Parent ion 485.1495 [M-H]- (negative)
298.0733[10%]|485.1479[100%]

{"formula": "C26H23ClN6O2", "precursor_ion": "C26H22ClN6O2-", "rdbe": "18", "class": "Anilides", "name": "Wander", "smiles": "O=C(Nc1ccc(C2=NCCN2)cc1)c1ccc(C(=O)Nc2ccc(C3=NCCN3)cc2)c(Cl)c1", "instrument": "Orbitrap ID-X", "collision_energy": "20% (normalized)"}
